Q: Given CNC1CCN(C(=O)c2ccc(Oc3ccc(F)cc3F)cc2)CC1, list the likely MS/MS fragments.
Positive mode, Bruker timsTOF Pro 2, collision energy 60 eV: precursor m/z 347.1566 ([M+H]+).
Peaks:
> 30 %: m/z 151.0356, 177.0516 [C11H7F2+]
5–30 %: m/z 157.0454 [C11H6F+], 233.0419 [C13H7F2O2+]
≤ 5 %: m/z 127.0360, 204.0384 [C12H6F2O+], 205.0464 [C12H7F2O+]
CCS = 187.8
